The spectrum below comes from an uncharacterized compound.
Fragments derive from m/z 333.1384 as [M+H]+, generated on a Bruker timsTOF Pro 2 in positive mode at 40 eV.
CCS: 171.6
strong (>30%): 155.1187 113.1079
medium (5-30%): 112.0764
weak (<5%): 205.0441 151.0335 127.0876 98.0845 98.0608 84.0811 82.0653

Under [M+H]+, neutral M equals 333.1384 - 1.0073 = 332.1311 Da.
Of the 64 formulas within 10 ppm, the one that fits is C16H20N4O2S (+1.3 ppm, RDBE 9).
Explained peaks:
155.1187 C8H15N2O+, loss of C8H6N2OS
113.1079 C6H13N2+, loss of C10H8N2O2S
112.0764 C6H10NO+, loss of C10H11N3OS
All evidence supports C16H20N4O2S with the connectivity CC(C(=O)Nc1nc2ccccc2s1)N1CCC(=O)N(C)CC1.
